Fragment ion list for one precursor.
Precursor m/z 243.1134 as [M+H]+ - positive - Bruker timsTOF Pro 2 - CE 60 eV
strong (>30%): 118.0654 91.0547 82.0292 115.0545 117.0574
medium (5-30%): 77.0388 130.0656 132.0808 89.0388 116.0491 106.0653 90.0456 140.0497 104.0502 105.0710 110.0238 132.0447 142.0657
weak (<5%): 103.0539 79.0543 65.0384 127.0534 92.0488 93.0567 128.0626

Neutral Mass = 242.1055
Precursor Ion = C14H15N2O2+
Fragments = 132.0808 C9H10N+; 130.0656 C9H8N+; 118.0654 C8H8N+; 117.0574 C8H7N+; 115.0545 C9H7+; 91.0547 C7H7+; 82.0292 C4H4NO+; 77.0388 C6H5+
Diagnostic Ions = 91.0547 = benzyl/tropylium, 77.0388 = phenyl
Formula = C14H14N2O2
Rdbe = 9
Groups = amide; benzene ring
Smiles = Cc1cc(C(=O)N2c3ccccc3CC2C)on1
Name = 2-methyl-1-(3-methyl-1,2-oxazole-5-carbonyl)-2,3-dihydro-1H-indole
